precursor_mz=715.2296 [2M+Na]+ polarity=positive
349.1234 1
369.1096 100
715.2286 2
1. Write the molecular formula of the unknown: C17H19ClN4O2
2. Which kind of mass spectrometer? Bruker timsTOF Pro 2
3. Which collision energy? 20 eV
4. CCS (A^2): 262.7
